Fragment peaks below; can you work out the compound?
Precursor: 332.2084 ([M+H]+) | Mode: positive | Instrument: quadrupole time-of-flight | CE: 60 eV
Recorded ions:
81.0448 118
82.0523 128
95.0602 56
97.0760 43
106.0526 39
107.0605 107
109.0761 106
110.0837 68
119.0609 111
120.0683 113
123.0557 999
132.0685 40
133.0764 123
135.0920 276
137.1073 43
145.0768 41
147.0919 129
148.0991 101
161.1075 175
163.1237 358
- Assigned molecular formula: C17H25N5O2
- Detected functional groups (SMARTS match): amide; imidazole; pyrazole
- Structure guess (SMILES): CCn1ccnc1C(NC(=O)c1cn(C)nc1C)C1CCOCC1
- Substance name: N-[(1-ethyl-1H-imidazol-2-yl)(oxan-4-yl)methyl]-1,3-dimethyl-1H-pyrazole-4-carboxamide
